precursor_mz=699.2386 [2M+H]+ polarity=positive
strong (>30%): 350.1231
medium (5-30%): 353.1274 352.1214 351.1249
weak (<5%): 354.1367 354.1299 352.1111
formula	C18H20FNO3S
instrument	Bruker timsTOF Pro 2
collision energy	20 eV
ccs	245.0
